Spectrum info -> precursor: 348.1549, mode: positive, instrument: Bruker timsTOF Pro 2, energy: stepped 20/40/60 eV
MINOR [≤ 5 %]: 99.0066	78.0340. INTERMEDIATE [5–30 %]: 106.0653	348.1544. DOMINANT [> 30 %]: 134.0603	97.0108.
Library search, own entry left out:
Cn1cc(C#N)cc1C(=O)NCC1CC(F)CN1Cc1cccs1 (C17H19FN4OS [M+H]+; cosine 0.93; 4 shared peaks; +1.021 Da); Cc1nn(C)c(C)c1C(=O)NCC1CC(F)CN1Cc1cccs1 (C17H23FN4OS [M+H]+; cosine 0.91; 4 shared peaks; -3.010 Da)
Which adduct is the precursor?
[M+H]+
Give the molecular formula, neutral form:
C18H22FN3OS
Which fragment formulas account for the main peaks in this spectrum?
134.0603 C8H8NO+, 106.0653 C7H8N+, 97.0108 C5H5S+
Structure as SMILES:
O=C(CCc1ccccn1)NCC1CC(F)CN1Cc1cccs1
